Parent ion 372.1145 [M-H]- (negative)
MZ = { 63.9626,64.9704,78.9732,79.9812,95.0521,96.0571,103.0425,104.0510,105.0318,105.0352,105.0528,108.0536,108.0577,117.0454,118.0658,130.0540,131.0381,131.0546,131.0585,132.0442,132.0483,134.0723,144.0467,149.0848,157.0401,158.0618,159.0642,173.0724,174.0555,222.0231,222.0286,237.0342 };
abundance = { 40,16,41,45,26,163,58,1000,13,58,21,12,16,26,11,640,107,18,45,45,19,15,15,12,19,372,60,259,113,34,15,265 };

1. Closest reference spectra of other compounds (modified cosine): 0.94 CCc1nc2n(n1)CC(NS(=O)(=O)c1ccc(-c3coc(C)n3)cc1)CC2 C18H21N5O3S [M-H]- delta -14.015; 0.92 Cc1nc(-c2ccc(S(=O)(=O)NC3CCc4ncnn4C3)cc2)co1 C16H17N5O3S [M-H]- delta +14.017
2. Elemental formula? C17H19N5O3S
3. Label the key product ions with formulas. 237.0342 C10H9N2O3S-; 222.0231 C10H8NO3S-; 158.0618 C10H8NO-; 96.0571 C4H6N3-; 79.9812 H2NO2S-; 78.9732 HNO2S-; 63.9626 O2S-
4. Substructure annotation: sulfonamide; benzene ring
5. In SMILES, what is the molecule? S(=O)(=O)(NC1CCc2nc(C)nn2C1)c1ccc(-c2coc(C)n2)cc1
6. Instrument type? Bruker timsTOF Pro 2
7. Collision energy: 60 eV
8. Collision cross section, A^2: 196.4
